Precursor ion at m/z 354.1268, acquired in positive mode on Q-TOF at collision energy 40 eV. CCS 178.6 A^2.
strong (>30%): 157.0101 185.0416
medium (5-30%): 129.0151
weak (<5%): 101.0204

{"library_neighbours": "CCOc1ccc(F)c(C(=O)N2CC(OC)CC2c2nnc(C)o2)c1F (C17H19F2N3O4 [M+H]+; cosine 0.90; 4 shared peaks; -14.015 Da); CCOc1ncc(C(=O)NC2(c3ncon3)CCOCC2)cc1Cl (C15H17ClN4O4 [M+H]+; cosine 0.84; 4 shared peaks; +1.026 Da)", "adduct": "[M+H]+", "formula": "C16H17F2N3O4", "precursor_ion": "C16H18F2N3O4+", "rdbe": "9", "smiles": "CCOc1ccc(F)c(C(=O)N2CC(O)CC2c2nc(C)no2)c1F"}
